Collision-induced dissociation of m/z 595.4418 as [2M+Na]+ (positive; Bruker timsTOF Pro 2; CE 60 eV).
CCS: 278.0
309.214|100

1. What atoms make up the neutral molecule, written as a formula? C15H30N2O3
